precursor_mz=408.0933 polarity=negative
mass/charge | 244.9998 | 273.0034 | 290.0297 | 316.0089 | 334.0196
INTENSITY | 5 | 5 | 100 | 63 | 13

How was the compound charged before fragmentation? [M-H]-. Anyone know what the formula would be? C18H24BrN3O3. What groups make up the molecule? amide, aniline nitrogen, carbamate, benzene ring, piperidine, pyrrolidine, aryl bromide. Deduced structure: CC(C)(C)OC(=O)N1C2CCC(C2)C1C(=O)Nc1ccc(Br)cc1N. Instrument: Orbitrap ID-X. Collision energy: NCE 30%.
